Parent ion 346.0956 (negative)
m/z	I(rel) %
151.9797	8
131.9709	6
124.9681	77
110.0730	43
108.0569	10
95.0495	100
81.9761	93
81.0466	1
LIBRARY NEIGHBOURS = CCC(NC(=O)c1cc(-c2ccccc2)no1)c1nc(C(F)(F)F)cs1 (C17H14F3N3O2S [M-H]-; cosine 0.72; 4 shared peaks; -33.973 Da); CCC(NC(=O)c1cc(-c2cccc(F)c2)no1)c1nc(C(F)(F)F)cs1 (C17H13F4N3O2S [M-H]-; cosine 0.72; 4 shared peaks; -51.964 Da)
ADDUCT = [M-H]-
FORMULA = C13H16F3N5OS
SMILES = CCC(NC(=O)Nc1cc(C)nn1C)c1nc(C(F)(F)F)cs1
INSTRUMENT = Bruker timsTOF Pro 2
COLLISION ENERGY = 60 eV
CCS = 182.8
